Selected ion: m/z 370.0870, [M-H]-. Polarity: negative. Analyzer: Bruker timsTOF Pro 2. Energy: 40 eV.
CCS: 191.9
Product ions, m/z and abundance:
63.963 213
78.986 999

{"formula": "C18H17N3O4S", "smiles": "CS(=O)(=O)Cc1ccc(NC(=O)Cn2ncc(=O)c3ccccc32)cc1"}
